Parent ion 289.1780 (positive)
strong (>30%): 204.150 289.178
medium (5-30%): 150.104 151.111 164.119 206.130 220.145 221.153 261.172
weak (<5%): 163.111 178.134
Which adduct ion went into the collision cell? [M+H]+
Neutral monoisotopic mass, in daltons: 288.1699
Possible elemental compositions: C14H20N6O (+3.0 ppm), C13H25ClN4O (-3.4 ppm), C16H29ClS (+10.0 ppm); 15 CHNOPSFCl formulas within 10 ppm
Write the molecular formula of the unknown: C14H20N6O
Resolved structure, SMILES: CCc1cc(N2CCC(O)(Cn3ccnn3)C2)nc(C)n1
Instrument: Bruker timsTOF Pro 2
Energy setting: 20 eV
CCS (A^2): 169.3
